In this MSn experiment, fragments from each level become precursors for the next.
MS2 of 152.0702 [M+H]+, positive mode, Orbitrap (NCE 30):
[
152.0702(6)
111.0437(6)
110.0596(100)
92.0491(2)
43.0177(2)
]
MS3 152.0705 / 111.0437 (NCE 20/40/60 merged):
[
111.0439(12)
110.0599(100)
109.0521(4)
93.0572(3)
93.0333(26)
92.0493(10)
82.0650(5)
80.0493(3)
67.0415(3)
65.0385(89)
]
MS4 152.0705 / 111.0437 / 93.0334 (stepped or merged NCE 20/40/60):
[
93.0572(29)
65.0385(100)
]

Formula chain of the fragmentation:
C8H10NO2+, minus C2H3N gives C6H7O2+, minus H2O gives C6H5O+
formula: C8H9NO2
smiles: CC(=O)Nc1cccc(O)c1
name: 3-Acetamidophenol
